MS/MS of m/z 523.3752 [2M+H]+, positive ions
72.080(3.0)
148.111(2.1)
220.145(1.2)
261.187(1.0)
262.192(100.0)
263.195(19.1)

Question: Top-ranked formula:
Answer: C15H23N3O
Question: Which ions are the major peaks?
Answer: 262.192 C15H24N3O+; 72.080 C4H10N+
Question: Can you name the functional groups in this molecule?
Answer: aniline nitrogen, urea, benzene ring
Question: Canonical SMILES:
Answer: CC(C)Nc1cccc(CNC(=O)N(C)C2CC2)c1
Question: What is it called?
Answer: 3-cyclopropyl-3-methyl-1-({3-[(propan-2-yl)amino]phenyl}methyl)urea
Question: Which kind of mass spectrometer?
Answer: Bruker timsTOF Pro 2
Question: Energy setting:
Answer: 20 eV
Question: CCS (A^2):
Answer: 225.0
